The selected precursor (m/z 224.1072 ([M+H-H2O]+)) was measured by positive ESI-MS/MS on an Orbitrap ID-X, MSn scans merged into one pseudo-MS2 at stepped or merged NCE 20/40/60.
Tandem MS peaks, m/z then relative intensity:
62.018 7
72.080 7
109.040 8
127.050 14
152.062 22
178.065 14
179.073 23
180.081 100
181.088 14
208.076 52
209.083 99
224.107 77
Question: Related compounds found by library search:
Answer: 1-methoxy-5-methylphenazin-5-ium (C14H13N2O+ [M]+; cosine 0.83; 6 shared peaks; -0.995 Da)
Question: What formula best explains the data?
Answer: C15H15NO2
Question: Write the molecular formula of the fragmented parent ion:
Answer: C15H14NO+
Question: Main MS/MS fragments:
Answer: 209.083 C14H11NO+, 208.076 C14H10NO+, 181.088 C13H11N+, 180.081 C13H10N+, 179.073 C13H9N+
Question: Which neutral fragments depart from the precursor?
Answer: CH3 (a methyl radical) to 209.083
Question: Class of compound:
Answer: Benzenoids > Benzene and substituted derivatives > Benzoic acids and derivatives
Question: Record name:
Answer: mefenamic acid
Question: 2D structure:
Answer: Cc1cccc(Nc2ccccc2C(=O)O)c1C
